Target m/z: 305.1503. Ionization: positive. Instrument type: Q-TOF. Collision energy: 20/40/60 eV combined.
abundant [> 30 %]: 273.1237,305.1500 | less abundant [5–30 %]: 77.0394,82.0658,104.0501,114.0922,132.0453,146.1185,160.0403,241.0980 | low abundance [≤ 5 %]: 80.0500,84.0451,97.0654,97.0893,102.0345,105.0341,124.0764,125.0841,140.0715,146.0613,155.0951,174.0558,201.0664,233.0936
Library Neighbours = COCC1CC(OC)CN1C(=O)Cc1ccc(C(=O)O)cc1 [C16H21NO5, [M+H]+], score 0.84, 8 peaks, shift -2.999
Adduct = [M+H]+
Candidate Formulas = C11H23F3N2O2S (-0.7 ppm), C16H20N2O4 (+2.4 ppm), C16H20F4O (-6.6 ppm), C7H19F3N8S (+8.1 ppm), C13H24N2O4S (-8.7 ppm); 29 CHNOPSFCl formulas within 10 ppm
Formula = C16H20N2O4
Neutral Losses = CH4O (methanol) to 273.1237
Smiles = COCC1CC(OC)CN1C(=O)Cc1noc2ccccc12
